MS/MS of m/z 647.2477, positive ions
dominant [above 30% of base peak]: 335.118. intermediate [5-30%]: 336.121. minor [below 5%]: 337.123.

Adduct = [2M+Na]+
Formula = C15H18F2N2O3
Precursor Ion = C30H36F4N4NaO6+
Instrument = Bruker timsTOF Pro 2
Collision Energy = 20 eV
Ccs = 233.8
